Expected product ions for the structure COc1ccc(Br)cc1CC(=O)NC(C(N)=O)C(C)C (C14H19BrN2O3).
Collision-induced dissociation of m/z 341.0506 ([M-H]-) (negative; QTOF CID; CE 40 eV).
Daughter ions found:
m/e	Relative
78.919	100
98.010	14
141.068	17
141.071	4
CCS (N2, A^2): 169.6
